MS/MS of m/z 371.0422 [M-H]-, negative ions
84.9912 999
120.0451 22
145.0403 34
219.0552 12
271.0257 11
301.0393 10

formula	C16H12ClF3N2O3
smiles	O=C(Nc1cnc2c(c1)COCC2)c1ccc(OC(F)(F)F)c(Cl)c1
instrument	Bruker timsTOF Pro 2
collision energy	60 eV
ccs	182.5
